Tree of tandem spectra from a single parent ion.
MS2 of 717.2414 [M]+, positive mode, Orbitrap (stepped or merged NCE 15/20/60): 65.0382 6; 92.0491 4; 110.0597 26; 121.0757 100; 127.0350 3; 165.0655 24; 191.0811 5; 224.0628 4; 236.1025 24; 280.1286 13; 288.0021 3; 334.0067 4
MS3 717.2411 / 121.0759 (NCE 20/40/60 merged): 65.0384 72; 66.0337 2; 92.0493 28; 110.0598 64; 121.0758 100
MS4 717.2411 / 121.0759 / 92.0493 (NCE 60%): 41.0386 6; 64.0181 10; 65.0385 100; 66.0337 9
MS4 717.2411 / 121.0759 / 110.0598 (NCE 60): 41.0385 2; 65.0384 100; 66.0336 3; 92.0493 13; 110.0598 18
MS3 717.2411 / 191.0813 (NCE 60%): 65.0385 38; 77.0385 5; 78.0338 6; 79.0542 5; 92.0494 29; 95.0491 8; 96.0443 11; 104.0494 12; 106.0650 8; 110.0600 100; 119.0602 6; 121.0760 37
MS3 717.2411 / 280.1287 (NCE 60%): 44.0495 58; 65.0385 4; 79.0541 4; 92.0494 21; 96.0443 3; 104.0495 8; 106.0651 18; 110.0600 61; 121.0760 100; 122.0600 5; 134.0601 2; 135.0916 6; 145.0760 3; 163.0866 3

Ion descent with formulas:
C35H35F2N8O5S+, minus C28H26F2N6O5S gives C7H9N2+, minus CH3N gives C6H6N+
1. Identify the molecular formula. C35H35F2N8O5S+
2. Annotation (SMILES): CNCC(=O)OCc1cccnc1N(C)C(=O)OC(C)[n+]1cnn(CC(O)(c2cc(F)ccc2F)C(C)c2nc(-c3ccc(C#N)cc3)cs2)c1
3. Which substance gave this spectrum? Isavuconazonium
